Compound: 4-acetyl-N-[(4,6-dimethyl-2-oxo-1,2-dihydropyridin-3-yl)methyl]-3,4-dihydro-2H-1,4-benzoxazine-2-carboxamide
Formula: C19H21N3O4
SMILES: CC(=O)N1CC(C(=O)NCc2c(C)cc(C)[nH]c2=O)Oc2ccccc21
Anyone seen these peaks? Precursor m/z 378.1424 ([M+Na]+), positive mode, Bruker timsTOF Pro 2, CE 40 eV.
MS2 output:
158.058[100] / 229.094[10] / 243.074[12] / 378.141[62]
